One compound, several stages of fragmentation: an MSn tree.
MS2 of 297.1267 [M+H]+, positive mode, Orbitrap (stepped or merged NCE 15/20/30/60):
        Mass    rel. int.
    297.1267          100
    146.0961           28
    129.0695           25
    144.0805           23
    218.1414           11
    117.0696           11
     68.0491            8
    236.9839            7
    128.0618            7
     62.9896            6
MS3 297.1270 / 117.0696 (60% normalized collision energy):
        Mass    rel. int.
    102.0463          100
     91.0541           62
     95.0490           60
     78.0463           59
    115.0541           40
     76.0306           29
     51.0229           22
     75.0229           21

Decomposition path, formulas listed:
C14H21N2O3S+, minus C5H12N2O3S gives C9H9+
1. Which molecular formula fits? C14H20N2O3S
2. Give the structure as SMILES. CC(C(=O)N1CC(N)C(c2ccccc2)C1)S(C)(=O)=O
